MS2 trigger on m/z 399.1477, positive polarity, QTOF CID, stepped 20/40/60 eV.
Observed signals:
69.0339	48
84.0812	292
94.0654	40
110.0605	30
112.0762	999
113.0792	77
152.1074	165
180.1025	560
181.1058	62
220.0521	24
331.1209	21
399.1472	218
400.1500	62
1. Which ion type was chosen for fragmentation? [M+H]+
2. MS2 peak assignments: 180.1025 C10H14NO2+, 152.1074 C9H14NO+, 112.0762 C6H10NO+, 84.0812 C5H10N+, 69.0339 C4H5O+
3. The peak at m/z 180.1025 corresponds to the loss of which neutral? C12H10ClNO
4. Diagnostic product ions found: 84.0812 = tetrahydropyridinium (piperidine type)
5. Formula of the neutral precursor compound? C22H23ClN2O3
6. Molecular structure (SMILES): O=C(Nc1ccccc1Oc1ccccc1Cl)C1CCN(C(=O)C2CC2)CC1
